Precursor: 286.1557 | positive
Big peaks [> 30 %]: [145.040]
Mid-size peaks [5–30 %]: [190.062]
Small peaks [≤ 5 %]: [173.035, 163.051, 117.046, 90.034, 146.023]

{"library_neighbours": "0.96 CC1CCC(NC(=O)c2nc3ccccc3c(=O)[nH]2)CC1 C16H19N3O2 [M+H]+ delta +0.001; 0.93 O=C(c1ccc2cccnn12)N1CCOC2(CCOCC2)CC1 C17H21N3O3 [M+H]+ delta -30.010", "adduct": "[M+H]+", "neutral_mass": "285.1477", "formula": "C16H19N3O2", "precursor_ion": "C16H20N3O2+", "smiles": "O=C(NC1CCCCCC1)c1nc2ccccc2c(=O)[nH]1", "instrument": "Bruker timsTOF Pro 2", "collision_energy": "40 eV", "ccs": "172.3"}
